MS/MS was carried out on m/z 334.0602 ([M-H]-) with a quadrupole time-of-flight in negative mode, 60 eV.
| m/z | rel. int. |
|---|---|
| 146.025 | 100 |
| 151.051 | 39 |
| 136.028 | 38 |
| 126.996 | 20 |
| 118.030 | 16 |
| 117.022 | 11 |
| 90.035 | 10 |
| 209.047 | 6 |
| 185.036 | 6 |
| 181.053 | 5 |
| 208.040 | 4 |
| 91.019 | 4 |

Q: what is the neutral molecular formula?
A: C15H14ClN3O4
Q: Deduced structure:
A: COC(=O)c1n[nH]c2c1CN(C(=O)c1cc(O)ccc1Cl)CC2
